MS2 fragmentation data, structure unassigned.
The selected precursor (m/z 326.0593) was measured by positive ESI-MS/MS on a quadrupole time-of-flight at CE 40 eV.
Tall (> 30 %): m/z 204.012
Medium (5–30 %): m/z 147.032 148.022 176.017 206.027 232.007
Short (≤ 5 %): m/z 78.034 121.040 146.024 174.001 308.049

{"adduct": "[M+H]+", "formula": "C16H11N3O3S", "smiles": "O=C(Nc1ccccn1)c1cnc(-c2ccc3c(c2)OCO3)s1"}
